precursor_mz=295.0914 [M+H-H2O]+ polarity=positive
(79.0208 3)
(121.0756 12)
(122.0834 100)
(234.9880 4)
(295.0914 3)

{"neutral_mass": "312.0944", "formula": "C14H17FN2O3S", "fragments": "122.0834 C7H10N2+, 121.0756 C7H9N2+", "smiles": "c1cc(S(=O)(=O)NCC(O)c2cccn2C)c(C)cc1F", "instrument": "Orbitrap ID-X", "collision_energy": "NCE 20%"}
